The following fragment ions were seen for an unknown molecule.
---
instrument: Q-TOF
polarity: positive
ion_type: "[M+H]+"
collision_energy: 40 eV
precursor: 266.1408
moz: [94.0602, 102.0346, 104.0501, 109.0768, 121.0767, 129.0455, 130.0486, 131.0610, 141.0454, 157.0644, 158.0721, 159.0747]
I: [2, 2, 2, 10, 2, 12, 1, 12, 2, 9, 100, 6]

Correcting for [M+H]+, the parent compound comes out at 266.1408 - 1.0073 = 265.1335 Da.
Accurate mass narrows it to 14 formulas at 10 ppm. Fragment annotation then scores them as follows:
C12H16FN5O -1.4 ppm, 93%
C15H15N5 +2.9 ppm, 94%
C7H16F5N5 +3.5 ppm, 68%
C14H20ClN3 -4.0 ppm, 17%
C12H19N5S -9.8 ppm, 93%
C15H15N5 was retained as the molecular formula: +2.9 ppm, RDBE 11, best fragment agreement.
Main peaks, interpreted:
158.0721 C9H8N3+, loss of C6H8N2
157.0644 C9H7N3+, loss of C6H9N2
131.0610 C8H7N2+, loss of C7H9N3
129.0455 C8H5N2+, loss of C7H11N3
109.0768 C6H9N2+, loss of C9H7N3
Pretty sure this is Cn1cnc2c1CCN(c1ncnc3ccccc13)C2 - formula checks out as C15H15N5.
